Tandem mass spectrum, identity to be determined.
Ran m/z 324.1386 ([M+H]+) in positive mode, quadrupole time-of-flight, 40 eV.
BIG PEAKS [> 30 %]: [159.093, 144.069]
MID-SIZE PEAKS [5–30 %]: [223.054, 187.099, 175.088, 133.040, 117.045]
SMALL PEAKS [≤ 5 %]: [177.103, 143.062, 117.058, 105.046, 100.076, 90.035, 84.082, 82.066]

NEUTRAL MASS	323.1304
PRECURSOR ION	C15H22N3O3S+
FORMULA	C15H21N3O3S
RDBE	7
GROUPS	alcohol, sulfonamide, benzene ring, piperidine, pyrazole
SMILES	CC(C)n1ncc2cc(S(=O)(=O)N3CCC(O)CC3)ccc21
